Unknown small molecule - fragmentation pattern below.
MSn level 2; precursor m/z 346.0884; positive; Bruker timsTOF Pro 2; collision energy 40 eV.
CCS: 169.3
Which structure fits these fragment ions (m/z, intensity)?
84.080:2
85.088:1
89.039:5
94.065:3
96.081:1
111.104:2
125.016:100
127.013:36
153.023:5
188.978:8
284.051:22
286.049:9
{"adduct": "[M+H]+", "neutral_mass": "345.0802", "precursor_ion": "C15H21ClNO4S+", "fragments": "284.051 C13H15ClNO2S+; 188.978 C7H6ClO2S+; 125.016 C7H6Cl+", "diagnostic_ions": "125.016 = chlorobenzyl", "formula": "C15H20ClNO4S", "rdbe": "6", "groups": "carboxylic acid; sulfonamide; benzene ring; piperidine; aryl chloride", "smiles": "Cc1ccc(Cl)cc1S(=O)(=O)N1CCCC(CCC(=O)O)C1"}
